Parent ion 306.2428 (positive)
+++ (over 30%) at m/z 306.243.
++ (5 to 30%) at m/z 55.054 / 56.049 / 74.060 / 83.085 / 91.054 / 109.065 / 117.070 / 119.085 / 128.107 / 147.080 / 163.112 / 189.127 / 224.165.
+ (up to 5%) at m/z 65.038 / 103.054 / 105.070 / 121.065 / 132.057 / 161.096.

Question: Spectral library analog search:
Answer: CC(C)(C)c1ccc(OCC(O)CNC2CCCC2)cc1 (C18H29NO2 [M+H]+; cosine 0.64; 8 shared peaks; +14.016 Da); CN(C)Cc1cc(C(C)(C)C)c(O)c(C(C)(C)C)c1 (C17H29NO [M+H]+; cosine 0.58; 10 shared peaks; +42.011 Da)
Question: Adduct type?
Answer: [M+H]+
Question: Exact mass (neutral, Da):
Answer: 305.2355
Question: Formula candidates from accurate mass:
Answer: C19H31NO2 (+0.1 ppm), C12H31N7S (-2.1 ppm), C14H32ClN5 (+2.9 ppm), C16H32FNO3 (-3.6 ppm)
Question: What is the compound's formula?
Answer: C19H31NO2
Question: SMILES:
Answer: Cc1ccc(C(C)C)c(OCC(O)CNC2CCCCC2)c1
Question: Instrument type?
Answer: Orbitrap ID-X, MSn scans merged into one pseudo-MS2
Question: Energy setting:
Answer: merged NCE 20/40/45/60
